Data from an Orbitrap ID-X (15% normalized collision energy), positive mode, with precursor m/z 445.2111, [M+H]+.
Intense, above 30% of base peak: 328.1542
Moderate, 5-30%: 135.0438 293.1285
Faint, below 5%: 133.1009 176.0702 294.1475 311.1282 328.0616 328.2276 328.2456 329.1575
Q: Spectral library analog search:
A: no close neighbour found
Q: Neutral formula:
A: C27H28N2O4
Q: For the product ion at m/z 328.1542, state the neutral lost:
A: C8H7N
Q: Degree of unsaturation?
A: 15
Q: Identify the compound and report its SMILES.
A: CCOc1ccc(C(CNC(=O)c2cccc(OC)c2)c2c[nH]c3ccccc23)cc1OC
